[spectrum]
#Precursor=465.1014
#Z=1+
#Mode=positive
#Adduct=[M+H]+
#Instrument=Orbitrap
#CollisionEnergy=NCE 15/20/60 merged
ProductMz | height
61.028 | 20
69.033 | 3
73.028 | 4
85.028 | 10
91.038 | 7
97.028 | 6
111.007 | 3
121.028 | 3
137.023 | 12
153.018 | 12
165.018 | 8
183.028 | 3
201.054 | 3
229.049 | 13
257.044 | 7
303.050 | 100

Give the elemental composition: C21H20O12. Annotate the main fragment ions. 303.050 C15H11O7+, 153.018 C7H5O4+, 61.028 C2H5O2+. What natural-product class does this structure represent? Shikimates and Phenylpropanoids; Flavonoids; Flavonols. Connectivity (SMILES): O=c1c(OC2OC(CO)C(O)C(O)C2O)c(-c2ccc(O)c(O)c2)oc2cc(O)cc(O)c12.
